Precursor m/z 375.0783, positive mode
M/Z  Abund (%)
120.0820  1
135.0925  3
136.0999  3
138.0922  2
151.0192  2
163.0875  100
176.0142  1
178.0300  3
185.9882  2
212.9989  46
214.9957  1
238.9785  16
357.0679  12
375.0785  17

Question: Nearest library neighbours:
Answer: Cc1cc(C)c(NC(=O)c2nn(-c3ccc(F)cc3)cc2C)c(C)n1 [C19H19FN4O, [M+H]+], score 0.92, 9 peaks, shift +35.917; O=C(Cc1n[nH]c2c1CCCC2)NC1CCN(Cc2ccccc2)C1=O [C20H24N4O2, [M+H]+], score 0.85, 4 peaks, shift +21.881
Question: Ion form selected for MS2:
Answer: [M+H]+
Question: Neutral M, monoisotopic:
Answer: 374.0701
Question: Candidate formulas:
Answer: C15H16ClF5O3 (+0.6 ppm), C18H16Cl2N4O (+2.4 ppm), C21H14ClF3O (+6.7 ppm), C19H11ClN6O (+7.3 ppm); 173 CHNOPSFCl formulas within 10 ppm
Question: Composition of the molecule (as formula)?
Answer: C18H16Cl2N4O
Question: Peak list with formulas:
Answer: 357.0679 C18H15Cl2N4+, 238.9785 C10H5Cl2N2O+, 212.9989 C9H7Cl2N2+
Question: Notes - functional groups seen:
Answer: amide, benzene ring, pyridine, pyrazole, aryl chloride
Question: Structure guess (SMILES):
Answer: Cc1cc(C)c(NC(=O)c2ccn(-c3ccc(Cl)c(Cl)c3)n2)c(C)n1
Question: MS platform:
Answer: Bruker timsTOF Pro 2
Question: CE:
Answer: 40 eV
Question: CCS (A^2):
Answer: 195.5
